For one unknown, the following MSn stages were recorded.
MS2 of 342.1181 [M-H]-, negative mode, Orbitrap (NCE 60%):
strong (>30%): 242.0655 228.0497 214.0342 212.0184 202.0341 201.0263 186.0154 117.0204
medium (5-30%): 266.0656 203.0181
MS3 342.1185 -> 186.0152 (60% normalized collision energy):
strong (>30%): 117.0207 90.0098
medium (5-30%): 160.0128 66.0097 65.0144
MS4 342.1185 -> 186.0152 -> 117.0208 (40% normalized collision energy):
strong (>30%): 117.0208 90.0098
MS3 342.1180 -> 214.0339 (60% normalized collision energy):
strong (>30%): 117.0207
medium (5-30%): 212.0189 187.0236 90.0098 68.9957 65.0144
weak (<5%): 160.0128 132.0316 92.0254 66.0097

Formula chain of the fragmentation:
C14H15F3N5O2- -(C7H12O2)-> C7H3F3N5-
{"formula": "C14H16F3N5O2", "smiles": "FC(F)(F)c1nc(N2CCOC3(CCCOC3)C2)c2[nH]cnc2n1"}
